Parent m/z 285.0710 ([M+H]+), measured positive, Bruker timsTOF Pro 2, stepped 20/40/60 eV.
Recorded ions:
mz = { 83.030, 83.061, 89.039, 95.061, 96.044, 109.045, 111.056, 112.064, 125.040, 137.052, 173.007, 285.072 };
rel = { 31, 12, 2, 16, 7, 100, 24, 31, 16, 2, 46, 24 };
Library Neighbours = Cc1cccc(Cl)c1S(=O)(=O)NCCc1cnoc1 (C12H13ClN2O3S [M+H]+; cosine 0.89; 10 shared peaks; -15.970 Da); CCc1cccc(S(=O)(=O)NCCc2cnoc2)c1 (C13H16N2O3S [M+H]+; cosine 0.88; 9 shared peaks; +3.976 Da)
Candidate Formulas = C10H7F3N6O (+1.3 ppm), C12H13FN2O3S (+2.2 ppm), C7H14ClFN6OS (+5.2 ppm); 46 CHNOPSFCl formulas within 10 ppm
Formula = C12H13FN2O3S
Precursor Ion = C12H14FN2O3S+
Fragments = 173.007 C7H6FO2S+, 112.064 C5H8N2O+, 109.045 C7H6F+, 96.044 C5H6NO+, 95.061 C5H7N2+, 83.061 C4H7N2+
Smiles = Cc1cccc(F)c1S(=O)(=O)NCCc1cnoc1
